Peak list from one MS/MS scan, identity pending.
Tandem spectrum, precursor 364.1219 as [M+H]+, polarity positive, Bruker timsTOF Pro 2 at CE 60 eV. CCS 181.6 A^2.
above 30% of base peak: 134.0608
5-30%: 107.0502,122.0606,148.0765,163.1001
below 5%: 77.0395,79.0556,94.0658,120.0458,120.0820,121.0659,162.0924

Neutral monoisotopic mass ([M+H]+): 364.1219 - 1.0073 = 363.1146 Da
formula_candidates=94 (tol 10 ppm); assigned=C18H21NO5S; error=+1.6 ppm; rdbe=9
How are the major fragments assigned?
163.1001 C10H13NO+, loss of C8H9O4S
148.0765 C9H10NO+, loss of C9H12O4S
134.0608 C8H8NO+, loss of C10H14O4S
122.0606 C7H8NO+, loss of C11H14O4S
107.0502 C7H7O+, loss of C11H15NO4S
For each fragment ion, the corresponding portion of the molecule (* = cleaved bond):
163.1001 *N1CC(C)Oc2cc(C)ccc21
With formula C18H21NO5S, the structure that explains the spectrum is COc1ccc(OC)c(S(=O)(=O)N2CC(C)Oc3cc(C)ccc32)c1.
Stereo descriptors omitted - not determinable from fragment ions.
